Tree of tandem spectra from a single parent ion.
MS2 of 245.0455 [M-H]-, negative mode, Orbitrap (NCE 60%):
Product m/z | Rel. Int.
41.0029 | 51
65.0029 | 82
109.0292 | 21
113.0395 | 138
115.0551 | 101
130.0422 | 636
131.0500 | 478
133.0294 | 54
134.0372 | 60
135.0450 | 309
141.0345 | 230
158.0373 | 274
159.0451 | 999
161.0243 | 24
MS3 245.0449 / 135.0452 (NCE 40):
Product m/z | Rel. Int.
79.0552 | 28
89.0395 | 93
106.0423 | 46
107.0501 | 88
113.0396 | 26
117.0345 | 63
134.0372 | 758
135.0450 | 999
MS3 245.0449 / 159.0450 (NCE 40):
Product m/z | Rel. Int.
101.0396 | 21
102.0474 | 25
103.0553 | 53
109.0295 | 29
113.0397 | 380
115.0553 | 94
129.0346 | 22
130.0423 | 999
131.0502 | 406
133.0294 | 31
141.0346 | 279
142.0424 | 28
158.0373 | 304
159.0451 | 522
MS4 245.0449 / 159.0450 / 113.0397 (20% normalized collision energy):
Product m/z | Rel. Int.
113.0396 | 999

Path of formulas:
C13H9O5-, minus C5H2O3 gives C8H7O2-
Formula: C13H10O5
Class: Benzenoids > Phenols > Benzenediols
Np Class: Shikimates and Phenylpropanoids; Styrylpyrones; Kavalactones and derivatives
Smiles: O=c1cc(O)cc(C=Cc2ccc(O)c(O)c2)o1
Name: hispidin
